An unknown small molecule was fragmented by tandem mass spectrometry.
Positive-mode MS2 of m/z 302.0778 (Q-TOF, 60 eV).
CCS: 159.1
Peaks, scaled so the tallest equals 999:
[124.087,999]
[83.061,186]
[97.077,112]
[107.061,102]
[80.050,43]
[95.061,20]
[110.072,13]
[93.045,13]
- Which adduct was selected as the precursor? [M+H]+
- Formula: C12H13F2N3O2S
- Identify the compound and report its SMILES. Cc1nn(C)c(NS(=O)(=O)c2cccc(F)c2F)c1C
